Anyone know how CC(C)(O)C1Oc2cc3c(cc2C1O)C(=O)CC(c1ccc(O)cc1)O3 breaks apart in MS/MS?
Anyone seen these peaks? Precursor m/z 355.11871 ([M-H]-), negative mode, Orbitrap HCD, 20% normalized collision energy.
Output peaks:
**>30%** 355.11603 [C20H19O6-]
**5-30%** 119.05013 [C8H7O-] 279.06467 [C17H11O4-] 337.10590 [C20H17O5-]
